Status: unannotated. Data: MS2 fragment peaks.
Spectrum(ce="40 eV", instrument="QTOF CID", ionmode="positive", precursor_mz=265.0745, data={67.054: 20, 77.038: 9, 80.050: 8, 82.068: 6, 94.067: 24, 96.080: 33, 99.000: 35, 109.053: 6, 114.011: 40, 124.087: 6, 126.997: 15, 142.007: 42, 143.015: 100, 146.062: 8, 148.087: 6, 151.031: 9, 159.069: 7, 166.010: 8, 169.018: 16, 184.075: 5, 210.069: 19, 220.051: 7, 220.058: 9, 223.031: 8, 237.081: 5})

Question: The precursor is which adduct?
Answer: [M+H]+
Question: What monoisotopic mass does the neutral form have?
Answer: 264.0666
Question: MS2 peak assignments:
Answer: 142.007 C6H5ClNO+; 114.011 C5H5ClN+; 99.000 C5H4Cl+
Question: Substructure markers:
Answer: 77.038 = phenyl
Question: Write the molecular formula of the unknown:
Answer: C13H13ClN2O2
Question: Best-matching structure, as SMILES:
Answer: N(C(=O)C1(C#N)CCCC1)c1ccc(Cl)cc1O
